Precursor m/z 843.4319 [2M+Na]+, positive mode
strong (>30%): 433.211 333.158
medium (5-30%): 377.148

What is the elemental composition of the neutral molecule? C24H30N2O4. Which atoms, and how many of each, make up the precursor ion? C48H60N4NaO8+. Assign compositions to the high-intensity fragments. 433.211 C24H30N2NaO4+, 377.148 C20H22N2NaO4+, 333.158 C19H22N2NaO2+. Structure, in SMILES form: CC(C)(C)OC(=O)N1CCC(NC(=O)c2ccc(COc3ccccc3)cc2)CC1. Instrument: Bruker timsTOF Pro 2. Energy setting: stepped 20/40/60 eV. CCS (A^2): 285.5.
